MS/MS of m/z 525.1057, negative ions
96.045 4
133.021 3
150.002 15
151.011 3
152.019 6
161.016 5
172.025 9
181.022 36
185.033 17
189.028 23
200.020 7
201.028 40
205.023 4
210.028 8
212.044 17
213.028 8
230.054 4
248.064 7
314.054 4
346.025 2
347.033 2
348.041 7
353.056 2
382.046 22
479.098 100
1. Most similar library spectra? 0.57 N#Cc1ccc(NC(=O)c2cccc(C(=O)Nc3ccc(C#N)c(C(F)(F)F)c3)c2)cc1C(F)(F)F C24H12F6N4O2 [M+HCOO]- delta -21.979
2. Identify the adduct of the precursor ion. [M+HCOO]-
3. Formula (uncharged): C21H19F3N4O4S
4. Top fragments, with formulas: 212.044 C9H5F3N3-; 205.023 C7H4F3N2O2-; 150.002 C7H4NOS-; 96.045 C5H6NO-
5. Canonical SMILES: c1ccc(C(=O)NCCNc2ccc(C(F)(F)F)cc2[N+](=O)[O-])c(SCc2cc(C)no2)c1
6. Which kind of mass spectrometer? Orbitrap ID-X
7. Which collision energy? NCE 15/20/60 merged
